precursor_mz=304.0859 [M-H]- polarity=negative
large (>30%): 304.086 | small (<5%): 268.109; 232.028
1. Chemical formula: C15H16ClN3O2
2. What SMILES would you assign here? CCC1(O)CN(C(=O)c2cn[nH]c2-c2ccccc2Cl)C1
3. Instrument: Orbitrap ID-X
4. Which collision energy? NCE 20%
